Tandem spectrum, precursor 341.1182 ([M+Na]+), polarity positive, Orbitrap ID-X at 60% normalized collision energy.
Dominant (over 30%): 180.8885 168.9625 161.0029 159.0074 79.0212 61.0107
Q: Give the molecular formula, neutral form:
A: C16H16F2N4O
Q: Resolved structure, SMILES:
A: O=C(NC1(C(F)F)CC1)c1nc(C2CC2)n(-c2ccccc2)n1
